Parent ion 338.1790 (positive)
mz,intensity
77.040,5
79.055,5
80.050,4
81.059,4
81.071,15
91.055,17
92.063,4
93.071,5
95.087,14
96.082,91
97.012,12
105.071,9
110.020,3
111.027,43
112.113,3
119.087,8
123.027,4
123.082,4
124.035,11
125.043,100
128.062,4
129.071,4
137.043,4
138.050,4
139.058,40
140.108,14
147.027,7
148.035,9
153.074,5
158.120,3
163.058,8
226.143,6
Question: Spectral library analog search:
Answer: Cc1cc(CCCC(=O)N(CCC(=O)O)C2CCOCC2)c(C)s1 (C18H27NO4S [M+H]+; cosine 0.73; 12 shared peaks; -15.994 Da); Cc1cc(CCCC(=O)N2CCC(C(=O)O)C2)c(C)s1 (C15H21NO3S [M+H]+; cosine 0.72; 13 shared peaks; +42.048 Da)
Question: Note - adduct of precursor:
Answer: [M+H]+
Question: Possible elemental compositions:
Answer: C18H27NO3S (+1.7 ppm), C13H22F3N5O2 (-2.5 ppm), C15H31NO3S2 (-8.3 ppm); 31 CHNOPSFCl formulas within 10 ppm
Question: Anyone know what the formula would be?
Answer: C18H27NO3S
Question: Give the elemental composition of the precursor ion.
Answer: C18H28NO3S+
Question: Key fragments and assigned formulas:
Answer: 139.058 C8H11S+, 125.043 C7H9S+, 111.027 C6H7S+, 96.082 C6H10N+, 91.055 C7H7+
Question: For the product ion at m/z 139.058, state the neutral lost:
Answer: C10H17NO3
Question: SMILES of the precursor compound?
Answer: s1c(C)cc(CCCC(=O)N2CCCC(CCC(=O)O)C2)c1C
Question: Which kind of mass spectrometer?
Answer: Bruker timsTOF Pro 2
Question: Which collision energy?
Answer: 60 eV
Question: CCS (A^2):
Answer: 178.7
